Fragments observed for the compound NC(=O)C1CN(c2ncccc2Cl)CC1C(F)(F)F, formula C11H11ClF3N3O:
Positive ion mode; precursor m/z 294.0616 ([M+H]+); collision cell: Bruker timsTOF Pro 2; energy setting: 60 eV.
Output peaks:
Tall (> 30 %): 111.9954 / 141.0221. Medium (5–30 %): 76.0185 / 189.0221 / 209.0282 / 153.0273 / 101.0200 / 155.0615 / 182.0174 / 179.0374 / 129.0223 / 204.0496. Short (≤ 5 %): 173.0515 / 89.0200 / 139.0061 / 259.0255 / 229.0341 / 75.0106 / 193.0580 / 232.0143.
Collision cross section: 152.2
